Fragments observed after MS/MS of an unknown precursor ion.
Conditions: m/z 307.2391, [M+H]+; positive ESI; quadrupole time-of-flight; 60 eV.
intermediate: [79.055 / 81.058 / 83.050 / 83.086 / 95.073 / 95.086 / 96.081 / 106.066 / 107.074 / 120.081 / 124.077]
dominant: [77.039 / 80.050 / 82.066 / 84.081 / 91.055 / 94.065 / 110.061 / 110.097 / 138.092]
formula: C18H30N2O2
smiles: CCc1noc(CC)c1CC(=O)NCC1(CC)CCCCC1
